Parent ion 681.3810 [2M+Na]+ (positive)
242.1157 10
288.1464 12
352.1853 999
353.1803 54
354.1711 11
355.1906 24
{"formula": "C16H23N7O", "fragments": "352.1853 C16H23N7NaO+", "instrument": "Bruker timsTOF Pro 2", "collision_energy": "40 eV", "ccs": "262.5"}
